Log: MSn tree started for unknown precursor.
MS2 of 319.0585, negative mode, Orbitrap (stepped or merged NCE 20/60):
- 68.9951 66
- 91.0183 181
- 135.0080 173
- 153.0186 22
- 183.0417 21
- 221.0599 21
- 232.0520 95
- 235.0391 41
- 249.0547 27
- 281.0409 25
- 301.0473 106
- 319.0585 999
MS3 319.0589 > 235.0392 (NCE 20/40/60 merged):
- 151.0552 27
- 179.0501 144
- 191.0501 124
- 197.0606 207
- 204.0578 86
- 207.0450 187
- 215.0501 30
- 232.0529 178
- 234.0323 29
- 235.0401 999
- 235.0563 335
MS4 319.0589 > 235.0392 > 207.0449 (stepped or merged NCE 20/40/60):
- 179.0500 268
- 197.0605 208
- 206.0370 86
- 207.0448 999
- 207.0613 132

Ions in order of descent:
C17H10F3O3- -(C2H3F3)-> C15H7O3- -(CO)-> C14H7O2-
Precursor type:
[M-H]-
What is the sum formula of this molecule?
C17H11F3O3
SMILES:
Cc1ccccc1-c1c(C(F)(F)F)oc2cc(O)ccc2c1=O
